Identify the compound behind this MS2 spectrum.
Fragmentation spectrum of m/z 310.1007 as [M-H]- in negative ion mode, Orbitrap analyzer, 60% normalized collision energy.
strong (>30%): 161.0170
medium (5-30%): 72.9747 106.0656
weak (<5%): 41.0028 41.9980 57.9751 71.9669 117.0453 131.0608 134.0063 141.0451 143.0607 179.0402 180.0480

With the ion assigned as [M-H]-, the free molecule has mass 310.1007 + 1.0073 = 311.1080.
Mass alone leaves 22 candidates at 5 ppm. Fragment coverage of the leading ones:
C10H14FN9S +0.9 ppm, 85%
C17H17N3OS -4.0 ppm, 100%
C11H16F3N3O4 -4.2 ppm, 81%
Alternative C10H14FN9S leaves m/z 72.9747 unexplained; C17H17N3OS annotates it as C2HOS-.
Best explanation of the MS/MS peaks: C17H17N3OS (-4.0 ppm, RDBE 11).
Identify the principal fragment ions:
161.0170 C8H5N2S-, loss of C9H11NO
106.0656 C7H8N-, loss of C10H8N2OS
72.9747 C2HOS-, loss of C15H15N3
71.9669 C2OS-, loss of C15H16N3
The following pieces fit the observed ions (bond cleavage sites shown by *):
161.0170 *SCc1nc2ccccc2[nH]1
106.0656 *Nc1ccc(C)cc1
72.9747 *SCC(*)=O
71.9669 *SCC(*)=O
Matched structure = 2-[(1H-benzimidazol-2-ylmethyl)sulfanyl]-N-(4-methylphenyl)acetamide, C17H17N3OS, Cc1ccc(NC(=O)CSCc2nc3ccccc3[nH]2)cc1
